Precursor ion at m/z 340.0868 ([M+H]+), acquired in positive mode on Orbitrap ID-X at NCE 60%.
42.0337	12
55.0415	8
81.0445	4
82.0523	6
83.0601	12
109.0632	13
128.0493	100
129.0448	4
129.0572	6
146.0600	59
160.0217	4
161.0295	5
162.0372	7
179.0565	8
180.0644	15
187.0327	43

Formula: C16H13N5O2S
Precursor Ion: C16H14N5O2S+
Rdbe: 13
Smiles: Cn1c(Sc2ccc3ccccc3n2)nc2c1c(=O)[nH]c(=O)n2C
